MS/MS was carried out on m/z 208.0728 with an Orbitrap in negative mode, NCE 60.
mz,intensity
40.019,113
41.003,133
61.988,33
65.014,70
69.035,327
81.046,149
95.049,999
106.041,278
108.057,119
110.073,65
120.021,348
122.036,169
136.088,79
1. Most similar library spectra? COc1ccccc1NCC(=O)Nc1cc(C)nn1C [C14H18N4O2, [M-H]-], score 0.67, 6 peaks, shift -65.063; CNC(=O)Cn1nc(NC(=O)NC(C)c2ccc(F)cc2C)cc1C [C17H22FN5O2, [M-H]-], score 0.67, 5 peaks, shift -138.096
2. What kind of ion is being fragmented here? [M-H]-
3. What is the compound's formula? C9H11N3O3
4. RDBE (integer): 6
5. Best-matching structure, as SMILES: Cc1cc2n(n1)CCC(=O)N2CC(=O)O
